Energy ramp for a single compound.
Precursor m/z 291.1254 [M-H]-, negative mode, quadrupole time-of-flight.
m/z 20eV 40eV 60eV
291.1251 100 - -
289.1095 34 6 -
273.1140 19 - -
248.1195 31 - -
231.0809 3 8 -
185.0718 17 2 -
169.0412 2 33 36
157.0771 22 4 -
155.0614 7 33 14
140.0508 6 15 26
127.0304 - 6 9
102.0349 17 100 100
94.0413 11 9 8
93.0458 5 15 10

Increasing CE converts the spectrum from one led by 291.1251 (C17H15N4O-) to one led by 102.0349 (C7H4N-).
{"fragments": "273.1140 C17H13N4-; 248.1195 C16H14N3-; 185.0718 C11H9N2O-; 169.0412 C10H5N2O-; 157.0771 C10H9N2-; 155.0614 C10H7N2-; 140.0508 C10H6N-; 102.0349 C7H4N-", "formula": "C17H16N4O", "name": "N-[1-(3-cyanophenyl)cyclopropyl]-3-(pyrazin-2-yl)propanamide", "smiles": "N#Cc1cccc(C2(NC(=O)CCc3cnccn3)CC2)c1"}
